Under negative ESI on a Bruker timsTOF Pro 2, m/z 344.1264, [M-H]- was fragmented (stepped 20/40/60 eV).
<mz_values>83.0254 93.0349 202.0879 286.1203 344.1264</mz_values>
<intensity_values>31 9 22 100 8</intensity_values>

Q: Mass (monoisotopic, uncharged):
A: 345.1325
Q: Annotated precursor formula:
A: C17H18N3O5-
Q: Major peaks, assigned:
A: 286.1203 C15H16N3O3-, 202.0879 C12H12NO2-, 83.0254 C3H3N2O-
Q: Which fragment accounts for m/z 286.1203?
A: C15H16N3O3-
Q: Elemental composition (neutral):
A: C17H19N3O5
Q: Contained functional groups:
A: carboxylic acid; amide; benzene ring
Q: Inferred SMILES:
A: Cc1nc(C2(NC(=O)c3ccc(OCC(=O)O)cc3)CCCC2)no1
